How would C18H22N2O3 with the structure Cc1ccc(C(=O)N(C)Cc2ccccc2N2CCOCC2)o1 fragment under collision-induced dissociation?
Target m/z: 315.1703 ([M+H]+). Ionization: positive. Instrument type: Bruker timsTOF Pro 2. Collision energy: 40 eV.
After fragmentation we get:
109.029; 226 | 118.065; 205 | 120.081; 118 | 131.073; 88 | 133.089; 85 | 146.097; 462
148.113; 430 | 176.108; 999
Collision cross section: 171.3
